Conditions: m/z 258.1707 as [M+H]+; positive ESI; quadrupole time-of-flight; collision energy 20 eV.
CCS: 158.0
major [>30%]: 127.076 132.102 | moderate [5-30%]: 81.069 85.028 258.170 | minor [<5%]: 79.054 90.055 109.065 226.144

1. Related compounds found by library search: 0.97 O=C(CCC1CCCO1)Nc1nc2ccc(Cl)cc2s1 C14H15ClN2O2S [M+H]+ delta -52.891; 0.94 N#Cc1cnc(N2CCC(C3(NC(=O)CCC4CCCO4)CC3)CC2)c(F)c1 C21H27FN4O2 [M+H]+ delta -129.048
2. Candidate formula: C13H23NO4
3. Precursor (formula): C13H24NO4+
4. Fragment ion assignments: 132.102 C6H14NO2+, 127.076 C7H11O2+, 85.028 C4H5O2+
5. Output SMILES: COC(=O)CN(C(=O)CCC1CCCO1)C(C)C
